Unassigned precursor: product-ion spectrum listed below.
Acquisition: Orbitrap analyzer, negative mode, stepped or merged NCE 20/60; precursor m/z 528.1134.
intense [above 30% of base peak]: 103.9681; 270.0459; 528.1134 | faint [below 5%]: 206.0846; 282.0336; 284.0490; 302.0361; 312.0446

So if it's [M-H]-, the molecule itself is 528.1134 + 1.0073 = 529.1207 Da.
Accurate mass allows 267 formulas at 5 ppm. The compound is C29H24ClN3O3S (-3.8 ppm, 19 rings plus double bonds).
Going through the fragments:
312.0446 C15H10N3O3S-, loss of C14H13Cl
103.9681 CN2O2S-, loss of C28H23ClNO
Substructures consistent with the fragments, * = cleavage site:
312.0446 *C(=O)N(*)Cc1ccc(-c2ccccc2S(=O)(=O)NC#N)cc1
103.9681 *S(=O)(=O)NC#N
With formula C29H24ClN3O3S, the structure that explains the spectrum is Cc1ccc(CN(Cc2ccc(-c3ccccc3S(=O)(=O)NC#N)cc2)C(=O)c2ccccc2Cl)cc1.
